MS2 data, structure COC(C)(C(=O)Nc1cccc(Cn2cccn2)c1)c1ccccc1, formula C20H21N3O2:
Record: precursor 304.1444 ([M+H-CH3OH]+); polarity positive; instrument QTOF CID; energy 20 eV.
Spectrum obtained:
158.061/9(C10H8NO+)  194.095/6(C14H12N+)  208.113/19(C15H14N+)  218.098/6(C16H12N+)  221.084/6(C15H11NO+)  236.107/100(C16H14NO+)  304.145/22(C19H18N3O+)
Collision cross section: 172.3
